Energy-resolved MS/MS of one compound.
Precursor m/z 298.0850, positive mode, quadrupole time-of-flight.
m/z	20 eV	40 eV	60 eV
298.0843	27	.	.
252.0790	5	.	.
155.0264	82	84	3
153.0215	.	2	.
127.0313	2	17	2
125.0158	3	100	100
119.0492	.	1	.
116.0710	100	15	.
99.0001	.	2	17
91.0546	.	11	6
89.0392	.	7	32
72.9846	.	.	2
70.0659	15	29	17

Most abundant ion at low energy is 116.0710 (C5H10NO2+); at high energy it is 125.0158 (C7H6Cl+).
1. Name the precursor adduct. [M+H]+
2. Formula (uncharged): C14H16ClNO4
3. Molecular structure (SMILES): COc1cccc(Cl)c1CC(=O)N1CCCC1C(=O)O
